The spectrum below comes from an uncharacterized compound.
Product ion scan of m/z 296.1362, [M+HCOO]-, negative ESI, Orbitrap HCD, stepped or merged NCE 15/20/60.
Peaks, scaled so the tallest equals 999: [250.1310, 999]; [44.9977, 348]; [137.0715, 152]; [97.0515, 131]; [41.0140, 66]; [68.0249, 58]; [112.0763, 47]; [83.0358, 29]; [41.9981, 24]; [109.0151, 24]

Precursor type [M+HCOO]-; M(neutral) = 296.1362 - 44.9982 = 251.1380 Da.
4 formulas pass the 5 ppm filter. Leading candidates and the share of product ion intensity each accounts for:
C11H17N5O2 -0.9 ppm, 100%
C11H25NOS2 +1.0 ppm, 77%
C6H18ClN9 +2.5 ppm, 91%
C10H21NO6 +4.4 ppm, 22%
best_formula=C11H17N5O2 ppm_error=-0.9 rdbe=6
Peak-by-peak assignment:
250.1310 C11H16N5O2-, loss of formic acid from the adduct (CH2O2)
112.0763 C6H10NO-, loss of C6H8N4O3
97.0515 C3H5N4-, loss of C9H13NO4
68.0249 C2H2N3-, loss of C10H16N2O4
Taken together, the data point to CNC(=O)Cn1cnc(NC(=O)CCC2CC2)n1 (C11H17N5O2).
